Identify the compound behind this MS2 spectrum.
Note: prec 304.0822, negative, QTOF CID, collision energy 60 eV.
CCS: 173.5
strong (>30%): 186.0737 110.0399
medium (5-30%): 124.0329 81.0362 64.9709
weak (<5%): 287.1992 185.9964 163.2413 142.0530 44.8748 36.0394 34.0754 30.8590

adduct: [M-H]-
formula: C13H17F2NO3S
smiles: O=S(=O)(Cc1c(F)cccc1F)NCC1(CCO)CC1
